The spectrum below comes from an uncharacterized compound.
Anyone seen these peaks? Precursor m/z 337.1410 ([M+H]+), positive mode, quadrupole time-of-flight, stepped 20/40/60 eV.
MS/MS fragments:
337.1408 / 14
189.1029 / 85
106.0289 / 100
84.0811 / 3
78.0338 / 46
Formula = C17H16N6O2
Smiles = O=C(c1cccnc1)N1CCCCC1c1nc(-c2ncccn2)no1
